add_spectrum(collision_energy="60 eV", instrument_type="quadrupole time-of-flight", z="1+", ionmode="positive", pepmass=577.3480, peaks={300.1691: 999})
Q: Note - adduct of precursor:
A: [2M+Na]+
Q: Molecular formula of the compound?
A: C15H23N3O2
Q: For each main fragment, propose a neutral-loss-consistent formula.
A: 300.1691 C15H23N3NaO2+
